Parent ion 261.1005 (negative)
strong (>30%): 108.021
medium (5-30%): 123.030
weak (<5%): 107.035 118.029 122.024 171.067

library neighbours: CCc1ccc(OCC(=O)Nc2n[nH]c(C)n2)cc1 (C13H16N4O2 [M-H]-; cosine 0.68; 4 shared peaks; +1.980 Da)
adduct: [M-H]-
neutral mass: 262.1066
candidate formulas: C11H19ClN2O3 (-2.5 ppm), C12H14N4O3 (+4.5 ppm), C12H22O2S2 (+6.3 ppm); 17 CHNOPSFCl formulas within 10 ppm
formula: C12H14N4O3
smiles: COc1ccccc1OCC(=O)Nc1n[nH]c(C)n1
instrument: Bruker timsTOF Pro 2
collision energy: 60 eV
ccs: 161.4
